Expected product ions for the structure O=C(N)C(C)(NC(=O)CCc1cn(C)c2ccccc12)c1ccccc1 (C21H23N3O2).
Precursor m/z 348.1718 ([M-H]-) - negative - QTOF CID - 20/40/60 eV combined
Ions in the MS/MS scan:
30-100% | 305.1663 [C20H21N2O-]
5-30% | 158.0968 [C11H12N-]; 156.0817 [C11H10N-]
